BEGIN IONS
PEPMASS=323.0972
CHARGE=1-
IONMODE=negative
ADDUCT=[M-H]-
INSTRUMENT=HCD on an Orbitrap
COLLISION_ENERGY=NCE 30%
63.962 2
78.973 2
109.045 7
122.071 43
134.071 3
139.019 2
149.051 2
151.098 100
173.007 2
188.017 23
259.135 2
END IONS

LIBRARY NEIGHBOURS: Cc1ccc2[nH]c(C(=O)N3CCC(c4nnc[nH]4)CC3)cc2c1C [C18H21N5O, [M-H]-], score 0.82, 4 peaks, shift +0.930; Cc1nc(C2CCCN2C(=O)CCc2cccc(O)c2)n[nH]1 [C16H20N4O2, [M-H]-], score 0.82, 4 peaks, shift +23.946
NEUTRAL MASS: 324.1056
CANDIDATE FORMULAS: C17H22ClO2P (-0.4 ppm), C13H19ClF2N2O3 (-2.3 ppm), C14H17FN4O2S (-3.5 ppm); 30 CHNOPSFCl formulas within 5 ppm
FORMULA: C14H17FN4O2S
FRAGMENTS: 151.098 C7H11N4-, 122.071 C6H8N3-, 109.045 C7H6F-
SMILES: Cc1nc(C2CCCN2S(=O)(=O)Cc2cccc(F)c2)n[nH]1
NAME: 3-{1-[(3-FLUOROPHENYL)METHANESULFONYL]PYRROLIDIN-2-YL}-5-METHYL-4H-1,2,4-TRIAZOLE
